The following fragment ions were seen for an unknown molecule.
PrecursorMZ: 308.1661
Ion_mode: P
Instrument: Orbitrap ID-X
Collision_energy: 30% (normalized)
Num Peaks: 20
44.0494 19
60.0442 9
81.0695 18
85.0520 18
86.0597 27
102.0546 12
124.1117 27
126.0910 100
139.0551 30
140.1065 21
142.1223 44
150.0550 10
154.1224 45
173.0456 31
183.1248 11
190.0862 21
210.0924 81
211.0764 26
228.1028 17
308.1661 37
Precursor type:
[M+H]+
What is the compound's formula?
C17H22FNO3
Structure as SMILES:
Cc1ccc(F)c(OCC(=O)N2CCOC3CCCCC32)c1
